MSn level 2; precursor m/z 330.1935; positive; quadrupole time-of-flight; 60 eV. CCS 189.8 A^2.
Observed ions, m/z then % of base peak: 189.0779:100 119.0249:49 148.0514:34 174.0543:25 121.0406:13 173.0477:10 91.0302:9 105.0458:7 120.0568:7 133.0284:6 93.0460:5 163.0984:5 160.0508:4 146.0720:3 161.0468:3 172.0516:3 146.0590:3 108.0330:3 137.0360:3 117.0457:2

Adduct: [M+H]+
Formula: C17H23N5O2
Smiles: Cc1nn(C)c2ncc(NC(=O)NC3C4CCOC4C3(C)C)cc12
